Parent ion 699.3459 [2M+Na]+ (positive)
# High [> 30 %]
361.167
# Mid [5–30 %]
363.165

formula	C16H26N4O2S
fragments	361.167 C16H26N4NaO2S+
instrument	Bruker timsTOF Pro 2
collision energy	40 eV
ccs	263.7
